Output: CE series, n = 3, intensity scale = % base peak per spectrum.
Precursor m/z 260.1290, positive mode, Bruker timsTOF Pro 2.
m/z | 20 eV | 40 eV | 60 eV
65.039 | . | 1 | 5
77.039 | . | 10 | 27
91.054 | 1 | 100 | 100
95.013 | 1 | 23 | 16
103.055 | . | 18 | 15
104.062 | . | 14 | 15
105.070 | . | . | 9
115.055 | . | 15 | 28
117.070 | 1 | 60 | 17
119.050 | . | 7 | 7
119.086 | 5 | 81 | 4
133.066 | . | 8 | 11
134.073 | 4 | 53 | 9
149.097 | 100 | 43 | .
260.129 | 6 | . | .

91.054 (C7H7+) becomes the base peak at high energy, while 149.097 (C10H13O+) holds that role at low energy.
Q: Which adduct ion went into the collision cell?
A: [M+H]+
Q: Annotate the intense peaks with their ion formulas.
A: 149.097 C10H13O+, 134.073 C9H10O+, 133.066 C9H9O+, 119.086 C9H11+, 117.070 C9H9+, 115.055 C9H7+, 104.062 C8H8+, 103.055 C8H7+
Q: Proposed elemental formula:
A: C15H17NO3
Q: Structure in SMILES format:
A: COc1ccc(C)cc1CCNC(=O)c1ccco1
